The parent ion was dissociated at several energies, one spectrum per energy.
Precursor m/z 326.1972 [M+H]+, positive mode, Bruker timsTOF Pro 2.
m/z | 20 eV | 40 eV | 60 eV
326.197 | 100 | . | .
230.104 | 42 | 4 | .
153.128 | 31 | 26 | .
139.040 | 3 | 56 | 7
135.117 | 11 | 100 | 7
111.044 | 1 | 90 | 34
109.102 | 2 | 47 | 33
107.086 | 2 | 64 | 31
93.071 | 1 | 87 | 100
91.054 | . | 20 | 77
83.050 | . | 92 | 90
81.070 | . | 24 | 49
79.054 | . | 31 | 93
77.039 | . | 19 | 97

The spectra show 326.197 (C17H28NO5+) as the strongest signal at low energy, with 93.071 (C7H9+) taking its place at high energy.
Question: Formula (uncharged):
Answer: C17H27NO5
Question: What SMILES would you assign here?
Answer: O=C(NC1CCOC2(CCCCC2)C1)C1=CC(O)C(O)C(O)C1
Question: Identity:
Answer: (3R,4S,5R)-3,4,5-trihydroxy-N-{1-oxaspiro[5.5]undecan-4-yl}cyclohex-1-ene-1-carboxamide
